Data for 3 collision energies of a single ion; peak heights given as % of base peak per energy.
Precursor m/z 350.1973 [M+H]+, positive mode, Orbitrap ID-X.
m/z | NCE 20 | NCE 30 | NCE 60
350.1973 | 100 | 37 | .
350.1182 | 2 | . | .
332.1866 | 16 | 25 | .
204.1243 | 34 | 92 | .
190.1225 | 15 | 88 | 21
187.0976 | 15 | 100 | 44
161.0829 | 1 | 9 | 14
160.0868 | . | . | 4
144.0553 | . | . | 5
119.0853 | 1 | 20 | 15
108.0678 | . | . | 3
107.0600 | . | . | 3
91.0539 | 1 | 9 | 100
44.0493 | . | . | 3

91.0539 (C7H7+) becomes the base peak at high energy, while 350.1973 (C20H24N5O+) holds that role at low energy.
Question: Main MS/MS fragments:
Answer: 332.1866 C20H22N5+; 204.1243 C10H14N5+; 190.1225 C12H16NO+; 187.0976 C10H11N4+; 119.0853 C9H11+; 91.0539 C7H7+
Question: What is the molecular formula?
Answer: C20H23N5O
Question: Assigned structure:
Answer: CCC(C(=O)NCCNc1ccc(-n2cccc2)nn1)c1ccccc1
